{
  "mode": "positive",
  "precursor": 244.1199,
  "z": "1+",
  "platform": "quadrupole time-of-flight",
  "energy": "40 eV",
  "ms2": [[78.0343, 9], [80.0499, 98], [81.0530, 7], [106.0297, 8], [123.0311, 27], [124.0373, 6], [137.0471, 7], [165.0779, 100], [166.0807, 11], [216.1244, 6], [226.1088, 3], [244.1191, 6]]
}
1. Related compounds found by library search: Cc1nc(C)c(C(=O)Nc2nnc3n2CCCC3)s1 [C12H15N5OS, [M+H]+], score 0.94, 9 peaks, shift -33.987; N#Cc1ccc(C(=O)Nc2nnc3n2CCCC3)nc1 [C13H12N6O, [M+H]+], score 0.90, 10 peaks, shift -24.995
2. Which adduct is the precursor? [M+H]+
3. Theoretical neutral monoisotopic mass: 243.1120
4. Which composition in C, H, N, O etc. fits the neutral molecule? C12H13N5O
5. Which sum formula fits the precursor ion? C12H14N5O+
6. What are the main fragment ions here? 165.0779 C7H9N4O+; 123.0311 C4H3N4O+; 106.0297 C6H4NO+; 80.0499 C5H6N+; 78.0343 C5H4N+
7. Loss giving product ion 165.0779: C5H5N
8. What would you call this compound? N-{5H,6H,7H,8H-[1,2,4]triazolo[4,3-a]pyridin-3-yl}pyridine-4-carboxamide
9. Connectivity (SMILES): O=C(Nc1nnc2n1CCCC2)c1ccncc1
